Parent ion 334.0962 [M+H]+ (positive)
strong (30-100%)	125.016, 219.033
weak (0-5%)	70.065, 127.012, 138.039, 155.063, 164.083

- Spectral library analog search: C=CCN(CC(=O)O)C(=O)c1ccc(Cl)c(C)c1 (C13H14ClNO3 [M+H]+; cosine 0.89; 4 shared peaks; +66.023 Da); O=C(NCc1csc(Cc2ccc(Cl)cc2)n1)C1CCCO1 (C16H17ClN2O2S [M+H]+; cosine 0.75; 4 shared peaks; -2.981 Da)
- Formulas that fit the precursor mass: C10H19F3N3O2PS (+0.5 ppm), C16H16ClN3O3 (+2.7 ppm), C15H16N3O4P (+3.2 ppm); 75 CHNOPSFCl formulas within 10 ppm
- What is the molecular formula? C16H16ClN3O3
- Can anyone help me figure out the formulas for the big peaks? 219.033 C11H8ClN2O+, 125.016 C7H6Cl+
- Propose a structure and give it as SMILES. O=C(NC1(C(=O)O)CCC1)c1cnn(Cc2ccccc2Cl)c1
- MS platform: Bruker timsTOF Pro 2
- Energy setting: 20/40 eV combined
- Collision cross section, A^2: 180.9
